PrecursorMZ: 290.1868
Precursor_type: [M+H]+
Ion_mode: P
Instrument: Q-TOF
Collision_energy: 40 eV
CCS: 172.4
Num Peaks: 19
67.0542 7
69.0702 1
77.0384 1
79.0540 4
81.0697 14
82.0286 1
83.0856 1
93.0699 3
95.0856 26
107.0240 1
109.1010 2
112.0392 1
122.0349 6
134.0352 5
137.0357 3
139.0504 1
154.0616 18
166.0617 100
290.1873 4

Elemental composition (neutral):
C16H23N3O2
Inferred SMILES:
O=C(OC)c1cnc(N2CCCC2C2CCCCC2)nc1
